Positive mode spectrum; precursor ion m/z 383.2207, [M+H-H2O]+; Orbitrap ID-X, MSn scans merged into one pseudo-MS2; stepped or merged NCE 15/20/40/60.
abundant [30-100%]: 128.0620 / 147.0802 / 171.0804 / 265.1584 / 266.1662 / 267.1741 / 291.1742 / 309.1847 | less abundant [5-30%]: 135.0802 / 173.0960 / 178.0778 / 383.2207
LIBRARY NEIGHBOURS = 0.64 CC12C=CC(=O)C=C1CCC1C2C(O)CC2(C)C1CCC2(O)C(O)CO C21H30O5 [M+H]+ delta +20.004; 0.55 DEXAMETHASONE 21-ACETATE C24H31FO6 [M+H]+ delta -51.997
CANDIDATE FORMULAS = C15H31F3N6OS (+1.9 ppm), C24H32O5 (-2.5 ppm), C28H32S (+3.8 ppm), C19H36Cl2F2N2 (+4.1 ppm); 39 CHNOPSFCl formulas within 5 ppm
FORMULA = C24H32O5
FRAGMENTS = 309.1847 C21H25O2+, 291.1742 C21H23O+, 267.1741 C19H23O+, 265.1584 C19H21O+, 171.0804 C12H11O+
CLASS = Lipids and lipid-like molecules > Steroids and steroid derivatives > Pregnane steroids
NAME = deprodone propionate
SMILES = CCC(=O)OC1(C(C)=O)CCC2C3CCC4=CC(=O)C=CC4(C)C3C(O)CC21C
